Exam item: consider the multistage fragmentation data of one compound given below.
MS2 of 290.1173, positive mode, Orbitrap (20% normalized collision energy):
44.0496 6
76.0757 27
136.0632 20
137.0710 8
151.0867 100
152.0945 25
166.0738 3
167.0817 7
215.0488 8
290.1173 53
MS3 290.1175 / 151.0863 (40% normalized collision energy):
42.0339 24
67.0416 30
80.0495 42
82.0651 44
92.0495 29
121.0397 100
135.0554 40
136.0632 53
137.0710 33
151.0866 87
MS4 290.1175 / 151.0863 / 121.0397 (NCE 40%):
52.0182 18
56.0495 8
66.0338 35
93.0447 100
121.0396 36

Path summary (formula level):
C11H20N3O4S+, minus C3H9NO3S gives C8H11N2O+, minus C2H6 gives C6H5N2O+
Question: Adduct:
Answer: [M+H]+
Question: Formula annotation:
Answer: C11H19N3O4S
Question: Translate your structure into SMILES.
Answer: CCNS(=O)(=O)c1cc(OC)ncc1NCCOC
Question: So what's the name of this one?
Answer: N-ethyl-2-methoxy-5-[(2-methoxyethyl)amino]pyridine-4-sulfonamide
